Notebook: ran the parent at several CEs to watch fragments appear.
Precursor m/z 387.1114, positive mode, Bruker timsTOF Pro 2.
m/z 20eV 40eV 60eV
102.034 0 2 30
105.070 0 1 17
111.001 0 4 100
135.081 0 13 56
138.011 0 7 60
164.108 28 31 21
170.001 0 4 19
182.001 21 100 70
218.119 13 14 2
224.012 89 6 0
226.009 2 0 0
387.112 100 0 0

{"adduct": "[M+H]+", "fragments": "224.012 C10H7ClNO3+, 218.119 C13H16NO2+, 182.001 C8H5ClNO2+, 170.001 C7H5ClNO2+, 164.108 C10H14NO+, 138.011 C7H5ClN+, 135.081 C9H11O+, 105.070 C8H9+", "formula": "C20H19ClN2O4", "smiles": "COc1cccc2c1CCN(C(=O)CCn1c(=O)oc3cc(Cl)ccc31)C2", "name": "6-chloro-3-[3-(5-methoxy-1,2,3,4-tetrahydroisoquinolin-2-yl)-3-oxopropyl]-2,3-dihydro-1,3-benzoxazol-2-one"}
